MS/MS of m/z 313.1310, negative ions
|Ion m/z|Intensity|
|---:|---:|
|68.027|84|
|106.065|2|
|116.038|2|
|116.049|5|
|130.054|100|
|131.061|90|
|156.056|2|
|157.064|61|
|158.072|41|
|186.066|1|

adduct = [M-H]-
formula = C16H18N4O3
fragments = 158.072 C9H8N3-; 157.064 C11H9O-; 116.049 C8H6N-; 68.027 C2H2N3-
smiles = Cc1cc(-n2cncn2)ccc1C(=O)N1CCCC(C(=O)O)C1
name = 1-[2-methyl-4-(1H-1,2,4-triazol-1-yl)benzoyl]piperidine-3-carboxylic acid
instrument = Bruker timsTOF Pro 2
collision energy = 60 eV
ccs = 178.5
